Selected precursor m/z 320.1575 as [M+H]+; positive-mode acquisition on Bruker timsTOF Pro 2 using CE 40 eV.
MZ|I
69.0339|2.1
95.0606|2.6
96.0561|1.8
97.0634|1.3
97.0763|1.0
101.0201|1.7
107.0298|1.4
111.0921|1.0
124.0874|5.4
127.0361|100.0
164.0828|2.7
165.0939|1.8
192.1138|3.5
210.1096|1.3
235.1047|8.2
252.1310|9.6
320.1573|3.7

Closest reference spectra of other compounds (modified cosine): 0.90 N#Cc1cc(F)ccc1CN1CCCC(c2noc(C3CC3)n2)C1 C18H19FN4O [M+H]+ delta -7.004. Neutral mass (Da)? 319.1496. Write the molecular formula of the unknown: C17H19F2N3O. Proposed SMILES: Fc1cccc(CN2CCCC(c3noc(C4CC4)n3)C2)c1F.
